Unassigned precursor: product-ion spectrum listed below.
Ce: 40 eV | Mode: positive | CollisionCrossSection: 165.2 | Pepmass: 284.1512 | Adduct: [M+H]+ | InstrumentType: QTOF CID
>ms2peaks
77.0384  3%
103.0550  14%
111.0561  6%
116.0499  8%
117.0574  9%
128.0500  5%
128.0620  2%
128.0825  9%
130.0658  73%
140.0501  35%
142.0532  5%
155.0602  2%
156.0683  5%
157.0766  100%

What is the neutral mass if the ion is [M+H]+? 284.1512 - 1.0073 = 283.1439 Da.
My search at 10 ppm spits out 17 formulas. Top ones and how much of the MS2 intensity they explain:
C12H18FN5O2 -1.9 ppm, 48%
C15H17N5O +2.2 ppm, 96%
C13H22N3O2P -3.7 ppm, 43%
Consensus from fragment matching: C15H17N5O (+2.2 ppm error, RDBE 10).
Main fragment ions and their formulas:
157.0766 C10H9N2+, loss of C5H9N3O
156.0683 C10H8N2+, loss of C5H10N3O
142.0532 C9H6N2+, loss of C6H12N3O
140.0501 C10H6N+, loss of C5H12N4O
128.0825 C5H10N3O+, loss of C10H8N2
128.0500 C9H6N+, loss of C6H12N4O
111.0561 C5H7N2O+, loss of C10H11N3
77.0384 C6H5+, loss of C9H13N5O; phenyl
Matched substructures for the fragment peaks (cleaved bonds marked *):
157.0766 *Cc1c[nH]nc1-c1ccccc1
156.0683 *Cc1c[nH]nc1-c1ccccc1
142.0532 *c1c[nH]nc1-c1ccccc1
128.0825 *Nc1nnc(C(C)C)o1
Annotated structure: N-[(3-phenyl-1H-pyrazol-4-yl)methyl]-5-(propan-2-yl)-1,3,4-oxadiazol-2-amine (C15H17N5O), CC(C)c1nnc(NCc2c[nH]nc2-c2ccccc2)o1
